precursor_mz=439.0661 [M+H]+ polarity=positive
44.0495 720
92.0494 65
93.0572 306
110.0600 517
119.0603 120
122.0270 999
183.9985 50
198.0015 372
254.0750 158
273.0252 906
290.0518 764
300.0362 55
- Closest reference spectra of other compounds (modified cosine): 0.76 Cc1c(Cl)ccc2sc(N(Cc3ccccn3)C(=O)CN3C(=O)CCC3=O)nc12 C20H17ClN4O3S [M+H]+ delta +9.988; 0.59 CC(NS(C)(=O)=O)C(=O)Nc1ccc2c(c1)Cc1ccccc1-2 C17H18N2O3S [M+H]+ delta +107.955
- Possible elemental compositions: C18H19ClN4O3S2 (+0.3 ppm), C16H18ClF6O3P (+0.4 ppm), C9H19ClF4N4O7S (-2.5 ppm); 182 CHNOPSFCl formulas within 5 ppm
- Elemental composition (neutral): C18H19ClN4O3S2
- Deduce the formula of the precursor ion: C18H20ClN4O3S2+
- Which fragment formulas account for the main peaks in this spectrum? 290.0518 C14H13ClN3S+, 273.0252 C14H10ClN2S+, 122.0270 C3H8NO2S+
- Which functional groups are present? amide, sulfonamide, benzene ring, pyridine, thiazole, aryl chloride
- 2D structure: Cc1cc(Cl)cc2sc(N(Cc3ccccn3)C(=O)CN(C)S(C)(=O)=O)nc12
- MS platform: Orbitrap ID-X
- CE: 60% (normalized)
